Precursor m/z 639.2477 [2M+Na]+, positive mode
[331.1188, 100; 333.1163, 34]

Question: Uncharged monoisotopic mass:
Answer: 308.1292
Question: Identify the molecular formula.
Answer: C16H21ClN2O2
Question: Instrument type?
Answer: Bruker timsTOF Pro 2
Question: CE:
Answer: 40 eV
Question: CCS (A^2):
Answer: 242.0
